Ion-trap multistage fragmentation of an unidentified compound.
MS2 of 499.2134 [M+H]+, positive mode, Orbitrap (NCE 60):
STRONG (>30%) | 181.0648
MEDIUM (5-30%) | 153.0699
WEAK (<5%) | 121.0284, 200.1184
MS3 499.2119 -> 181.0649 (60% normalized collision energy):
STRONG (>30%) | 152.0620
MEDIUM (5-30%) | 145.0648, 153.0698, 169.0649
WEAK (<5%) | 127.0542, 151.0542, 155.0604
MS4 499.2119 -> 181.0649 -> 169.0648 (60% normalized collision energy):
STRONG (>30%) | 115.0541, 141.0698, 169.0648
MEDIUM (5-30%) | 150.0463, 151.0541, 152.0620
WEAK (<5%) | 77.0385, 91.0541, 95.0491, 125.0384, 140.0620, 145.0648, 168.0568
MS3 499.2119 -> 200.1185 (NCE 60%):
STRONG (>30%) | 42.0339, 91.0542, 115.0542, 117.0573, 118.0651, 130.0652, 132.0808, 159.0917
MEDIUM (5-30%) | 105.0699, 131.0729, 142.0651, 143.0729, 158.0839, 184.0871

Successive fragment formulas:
C32H27N4O2+ -(C19H18N4O)-> C13H9O+ -(C)-> C12H9O+
C32H27N4O2+ -(C20H13NO2)-> C12H14N3+
Assigned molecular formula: C32H26N4O2. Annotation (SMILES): O=C(c1ccc(NC(=O)c2ccccc2-c2ccccc2)cc1)N1CCc2[nH]c(C)nc2-c2ccccc21. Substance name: Conivaptan.
